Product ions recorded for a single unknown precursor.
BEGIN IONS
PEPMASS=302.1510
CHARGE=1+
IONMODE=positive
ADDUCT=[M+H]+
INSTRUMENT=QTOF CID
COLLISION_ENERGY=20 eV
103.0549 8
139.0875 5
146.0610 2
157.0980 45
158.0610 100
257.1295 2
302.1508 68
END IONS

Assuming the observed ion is [M+H]+, M is 302.1510 - 1.0073 = 301.1437 Da.
Considering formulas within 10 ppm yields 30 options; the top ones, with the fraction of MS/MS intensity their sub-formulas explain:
C8H21ClFN7O2 +2.6 ppm, 61%
C16H19N3O3 +3.6 ppm, 100%
C10H20N7O2P +7.0 ppm, 39%
C9H16FN9O2 +8.7 ppm, 99%
C21H19NO -9.8 ppm, 68%
Preferred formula C16H19N3O3 -- +3.6 ppm, RDBE 9, strongest fragment support.
Here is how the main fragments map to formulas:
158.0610 C10H8NO+, loss of C6H12N2O2
157.0980 C7H13N2O2+, loss of C9H7NO
139.0875 C7H11N2O+, loss of C9H9NO2
Fragment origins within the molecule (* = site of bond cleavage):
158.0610 *Cc1ncc(-c2ccccc2)o1
157.0980 *CN1CCCC(O)(C(N)=O)C1
139.0875 *CN1CCCC(*)(C(N)=O)C1
The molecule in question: 3-hydroxy-1-[(5-phenyl-1,3-oxazol-2-yl)methyl]piperidine-3-carboxamide (C16H19N3O3), SMILES NC(=O)C1(O)CCCN(Cc2ncc(-c3ccccc3)o2)C1.
Isomers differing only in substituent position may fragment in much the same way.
